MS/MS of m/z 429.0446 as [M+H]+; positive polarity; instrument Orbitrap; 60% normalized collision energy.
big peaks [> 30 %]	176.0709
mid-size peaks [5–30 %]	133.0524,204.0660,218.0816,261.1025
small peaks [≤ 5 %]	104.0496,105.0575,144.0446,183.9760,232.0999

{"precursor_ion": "C20H18BrN2O4+", "fragments": "261.1025 C17H13N2O+, 218.0816 C12H12NO3+, 176.0709 C10H10NO2+", "formula": "C20H17BrN2O4", "rdbe": "13", "groups": "ester, amide, methoxy, benzene ring, pyridine, aryl bromide", "smiles": "c1cc(Br)ccc1NC(=O)COc1cc(C(=O)OC)nc2ccc(C)cc12"}
